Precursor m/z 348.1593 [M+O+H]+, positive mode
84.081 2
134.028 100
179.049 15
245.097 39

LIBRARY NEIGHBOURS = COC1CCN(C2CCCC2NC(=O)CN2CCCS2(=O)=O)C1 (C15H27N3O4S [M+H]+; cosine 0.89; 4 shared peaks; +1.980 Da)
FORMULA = C14H25N3O4S
NAME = 2-(1,1-dioxo-1lambda6,2-thiazolidin-2-yl)-N-[(1R,2S)-2-(3-hydroxypyrrolidin-1-yl)cyclopentyl]acetamide
SMILES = O=C(CN1CCCS1(=O)=O)NC1CCCC1N1CCC(O)C1
INSTRUMENT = Bruker timsTOF Pro 2
COLLISION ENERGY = 40 eV
CCS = 174.9
